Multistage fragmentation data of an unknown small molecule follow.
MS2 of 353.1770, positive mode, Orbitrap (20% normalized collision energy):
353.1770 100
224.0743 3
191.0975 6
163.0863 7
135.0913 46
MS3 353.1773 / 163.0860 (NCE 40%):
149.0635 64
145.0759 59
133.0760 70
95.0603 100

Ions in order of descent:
C20H22FN4O+, minus C11H11FN2 gives C9H11N2O+
- What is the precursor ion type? [M+H]+
- Anyone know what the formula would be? C20H21FN4O
- Annotated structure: Cc1ccc(F)cc1C1(c2noc(C3CCc4cnn(C)c4C3)n2)CC1
